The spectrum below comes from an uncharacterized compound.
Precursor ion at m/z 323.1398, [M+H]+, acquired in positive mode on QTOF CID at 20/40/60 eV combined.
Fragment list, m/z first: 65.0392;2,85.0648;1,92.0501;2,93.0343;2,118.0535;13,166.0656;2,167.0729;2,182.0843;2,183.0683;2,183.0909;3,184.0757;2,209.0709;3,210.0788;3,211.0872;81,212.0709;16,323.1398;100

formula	C19H18N2O3
groups	amide; benzene ring
smiles	O=C(Nc1ccc(-c2nc3ccccc3o2)cc1)C1CCOCC1
name	N-[4-(1,3-benzoxazol-2-yl)phenyl]oxane-4-carboxamide
